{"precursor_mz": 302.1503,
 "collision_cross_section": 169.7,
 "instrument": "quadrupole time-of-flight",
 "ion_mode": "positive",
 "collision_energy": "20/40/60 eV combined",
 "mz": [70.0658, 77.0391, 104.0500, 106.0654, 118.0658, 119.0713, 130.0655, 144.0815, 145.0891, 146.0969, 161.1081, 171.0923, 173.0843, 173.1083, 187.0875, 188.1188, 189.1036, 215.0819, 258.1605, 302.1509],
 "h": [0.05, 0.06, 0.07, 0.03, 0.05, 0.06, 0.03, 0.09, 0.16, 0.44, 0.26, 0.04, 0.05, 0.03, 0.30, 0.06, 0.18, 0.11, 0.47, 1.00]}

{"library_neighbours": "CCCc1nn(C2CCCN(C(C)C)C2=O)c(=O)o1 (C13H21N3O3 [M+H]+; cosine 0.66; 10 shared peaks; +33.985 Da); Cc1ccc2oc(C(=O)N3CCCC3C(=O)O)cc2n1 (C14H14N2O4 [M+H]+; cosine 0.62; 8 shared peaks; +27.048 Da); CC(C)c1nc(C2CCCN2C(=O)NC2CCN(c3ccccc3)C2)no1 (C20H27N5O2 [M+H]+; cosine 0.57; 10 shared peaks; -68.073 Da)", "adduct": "[M+H]+", "formula": "C16H19N3O3", "diagnostic_ions": "77.0391 = phenyl", "smiles": "c1cccc(N2CCCC(n3nc(CCC)oc3=O)C2=O)c1"}
